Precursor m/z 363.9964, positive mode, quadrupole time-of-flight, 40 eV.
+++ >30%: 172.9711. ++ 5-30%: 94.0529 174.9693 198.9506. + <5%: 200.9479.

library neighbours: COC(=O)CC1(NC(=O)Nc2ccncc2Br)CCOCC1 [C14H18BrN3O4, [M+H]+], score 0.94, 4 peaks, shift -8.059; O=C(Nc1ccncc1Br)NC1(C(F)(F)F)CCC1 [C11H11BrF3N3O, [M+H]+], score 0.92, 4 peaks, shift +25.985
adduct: [M+H]+
formula: C11H14BrN3O4S
smiles: COC1CS(=O)(=O)CC1NC(=O)Nc1ccncc1Br
